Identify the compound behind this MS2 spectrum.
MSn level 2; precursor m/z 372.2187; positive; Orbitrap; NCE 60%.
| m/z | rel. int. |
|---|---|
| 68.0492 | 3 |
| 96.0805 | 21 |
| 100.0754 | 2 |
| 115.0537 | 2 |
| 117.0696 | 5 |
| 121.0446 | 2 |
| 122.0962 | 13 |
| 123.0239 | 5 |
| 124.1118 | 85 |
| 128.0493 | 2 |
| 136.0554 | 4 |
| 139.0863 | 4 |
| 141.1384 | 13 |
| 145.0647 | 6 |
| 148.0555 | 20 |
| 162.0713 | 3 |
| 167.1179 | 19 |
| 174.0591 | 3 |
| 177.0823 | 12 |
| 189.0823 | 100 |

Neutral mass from [M+H]+: 372.2187 - 1.0073 = 371.2114 Da.
Mass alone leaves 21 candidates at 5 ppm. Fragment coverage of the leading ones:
C20H26FN5O -1.9 ppm, 100%
C17H32F3NO2S +2.3 ppm, 69%
C15H29N7O2S +2.9 ppm, 96%
C19H33NO4S -4.3 ppm, 82%
Fragment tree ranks C20H26FN5O first (-1.9 ppm, RDBE 10).
Subformula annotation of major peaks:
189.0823 C11H10FN2+, loss of C9H17N3O
167.1179 C9H15N2O+, loss of C11H12FN3
141.1384 C8H17N2+, loss of C12H10FN3O
124.1118 C8H14N+, loss of C12H13FN4O
96.0805 C6H10N+, loss of C14H17FN4O
Identity: 3-{[1-(4-fluorophenyl)-3-methyl-1H-pyrazol-4-yl]methyl}-1-(octahydroindolizin-1-yl)urea, C20H26FN5O, structure Cc1nn(-c2ccc(F)cc2)cc1CNC(=O)NC1CCN2CCCCC12.
